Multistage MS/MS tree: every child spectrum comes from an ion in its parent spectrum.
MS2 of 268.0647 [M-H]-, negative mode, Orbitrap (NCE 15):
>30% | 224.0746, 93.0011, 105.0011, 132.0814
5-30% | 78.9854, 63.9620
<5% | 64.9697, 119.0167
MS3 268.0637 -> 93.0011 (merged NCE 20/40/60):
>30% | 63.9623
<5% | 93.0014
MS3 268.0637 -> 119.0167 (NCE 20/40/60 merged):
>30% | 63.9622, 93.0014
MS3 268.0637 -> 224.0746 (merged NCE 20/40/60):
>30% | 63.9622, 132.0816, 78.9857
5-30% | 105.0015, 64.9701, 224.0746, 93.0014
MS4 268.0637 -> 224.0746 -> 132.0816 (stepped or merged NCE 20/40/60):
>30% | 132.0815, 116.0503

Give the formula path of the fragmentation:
C12H14NO4S- -(C10H9NO2)-> C2H5O2S-
C12H14NO4S- -(C8H7NO2)-> C4H7O2S-
C12H14NO4S- -(CO2)-> C11H14NO2S- -(C2H4O2S)-> C9H10N-
formula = C12H15NO4S
smiles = O=C(O)C(c1ccccc1)N1CCS(=O)(=O)CC1
